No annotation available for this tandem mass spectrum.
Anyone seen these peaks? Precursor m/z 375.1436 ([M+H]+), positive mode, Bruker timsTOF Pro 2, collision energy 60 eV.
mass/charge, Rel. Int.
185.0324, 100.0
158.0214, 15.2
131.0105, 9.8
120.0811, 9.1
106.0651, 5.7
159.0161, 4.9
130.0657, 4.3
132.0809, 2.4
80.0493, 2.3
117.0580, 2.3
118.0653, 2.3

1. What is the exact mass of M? 374.1354
2. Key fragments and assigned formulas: 185.0324 C8H4F3N2+; 131.0105 C6H2F3+; 120.0811 C8H10N+; 106.0651 C7H8N+
3. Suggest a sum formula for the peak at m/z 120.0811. C8H10N+
4. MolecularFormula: C19H17F3N4O
5. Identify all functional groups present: tertiary amine, benzene ring, pyridine, piperidine, aryl fluoride
6. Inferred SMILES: Fc1cc(-c2noc(CN3CCCC(c4ccncc4)C3)n2)cc(F)c1F
7. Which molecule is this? 4-(1-{[3-(3,4,5-trifluorophenyl)-1,2,4-oxadiazol-5-yl]methyl}piperidin-3-yl)pyridine
